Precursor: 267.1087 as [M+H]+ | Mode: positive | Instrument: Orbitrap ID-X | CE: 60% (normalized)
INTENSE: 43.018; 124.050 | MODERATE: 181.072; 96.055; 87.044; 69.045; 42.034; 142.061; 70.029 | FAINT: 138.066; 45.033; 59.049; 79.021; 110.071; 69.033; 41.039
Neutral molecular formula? C11H14N4O4
What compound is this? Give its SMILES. Cn1c(=O)c2c(ncn2CC2OCCO2)n(C)c1=O
Best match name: Doxofylline
